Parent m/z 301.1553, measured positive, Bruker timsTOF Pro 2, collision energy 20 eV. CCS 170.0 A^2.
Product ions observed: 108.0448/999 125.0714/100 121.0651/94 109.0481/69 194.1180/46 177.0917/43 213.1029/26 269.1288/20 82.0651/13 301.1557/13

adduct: [M+H]+
formula: C17H20N2O3
smiles: COC(=O)C(C)C(NC(=O)c1cc[nH]c1C)c1ccccc1
name: methyl 2-methyl-3-[(2-methyl-1H-pyrrol-3-yl)formamido]-3-phenylpropanoate
